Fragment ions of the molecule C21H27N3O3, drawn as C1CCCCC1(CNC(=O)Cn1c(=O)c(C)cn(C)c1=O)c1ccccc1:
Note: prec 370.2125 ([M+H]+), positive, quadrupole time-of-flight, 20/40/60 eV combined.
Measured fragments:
153.0668;100 [C7H9N2O2+] 181.0615;94 [C8H9N2O3+] 96.0452;43
370.2129;16 [C21H28N3O3+] 91.0549;12 [C7H7+] 190.1596;3 [C13H20N+]
81.0575;3 109.0765;2 [C6H9N2+]
